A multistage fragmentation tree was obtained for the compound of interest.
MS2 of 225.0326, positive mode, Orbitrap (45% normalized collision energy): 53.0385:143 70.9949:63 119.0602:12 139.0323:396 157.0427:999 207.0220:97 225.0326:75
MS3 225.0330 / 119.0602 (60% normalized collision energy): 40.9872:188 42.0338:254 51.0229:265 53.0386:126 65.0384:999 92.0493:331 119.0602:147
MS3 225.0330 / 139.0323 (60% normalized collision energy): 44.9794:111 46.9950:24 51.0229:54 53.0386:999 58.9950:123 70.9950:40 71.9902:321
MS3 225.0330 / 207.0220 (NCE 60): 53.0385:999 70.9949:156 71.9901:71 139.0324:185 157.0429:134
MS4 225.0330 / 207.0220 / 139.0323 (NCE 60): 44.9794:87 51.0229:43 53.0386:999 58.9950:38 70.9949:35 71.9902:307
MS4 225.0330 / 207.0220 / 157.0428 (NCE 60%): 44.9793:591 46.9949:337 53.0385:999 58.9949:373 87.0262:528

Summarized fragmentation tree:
C9H9N2O3S+, minus C3H2O3 gives C6H7N2S+
C9H9N2O3S+, minus H2O gives C9H7N2O2S+, minus C3O2 gives C6H7N2S+
Question: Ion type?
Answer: [M+H]+
Question: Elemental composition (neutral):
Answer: C9H8N2O3S
Question: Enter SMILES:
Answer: Cc1sc2ncc(C(=O)O)c(=O)n2c1C
